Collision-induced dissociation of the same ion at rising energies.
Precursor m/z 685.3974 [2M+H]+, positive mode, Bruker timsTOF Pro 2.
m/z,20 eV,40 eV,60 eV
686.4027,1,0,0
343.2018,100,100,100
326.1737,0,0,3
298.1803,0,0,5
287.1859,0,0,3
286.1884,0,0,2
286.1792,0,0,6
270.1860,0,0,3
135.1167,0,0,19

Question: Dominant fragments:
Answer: 343.2018 C20H27N2O3+; 135.1167 C10H15+
Question: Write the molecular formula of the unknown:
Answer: C20H26N2O3
Question: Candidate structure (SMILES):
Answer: c1(NC(=O)C23CC4CC(CC(C4)C2)C3)ccc(OCC(N)=O)cc1C
